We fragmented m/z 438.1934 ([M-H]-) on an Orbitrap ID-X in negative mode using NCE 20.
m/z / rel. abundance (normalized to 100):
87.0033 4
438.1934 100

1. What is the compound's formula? C26H25N5O2
